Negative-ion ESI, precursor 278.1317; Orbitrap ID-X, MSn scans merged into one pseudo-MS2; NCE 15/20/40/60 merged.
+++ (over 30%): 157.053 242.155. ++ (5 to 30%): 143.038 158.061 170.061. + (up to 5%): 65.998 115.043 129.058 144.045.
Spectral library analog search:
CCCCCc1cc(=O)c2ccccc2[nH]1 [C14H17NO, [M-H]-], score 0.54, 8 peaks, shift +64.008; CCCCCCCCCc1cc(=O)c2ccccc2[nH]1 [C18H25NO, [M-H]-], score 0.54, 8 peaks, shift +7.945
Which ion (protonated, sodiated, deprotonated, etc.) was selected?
[M+Cl]-
Empirical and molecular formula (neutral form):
C16H21NO
Ion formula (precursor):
C16H21ClNO-
Major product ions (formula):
242.155 C16H20NO-; 170.061 C11H8NO-; 158.061 C10H8NO-; 157.053 C10H7NO-; 143.038 C9H5NO-
Compound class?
Organoheterocyclic compounds > Quinolines and derivatives
Compound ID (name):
2-heptylquinolin-4(1H)-one
Write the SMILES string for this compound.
CCCCCCCc1cc(=O)c2ccccc2[nH]1
It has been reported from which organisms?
Ruta graveolens, Pseudomonas aeruginosa
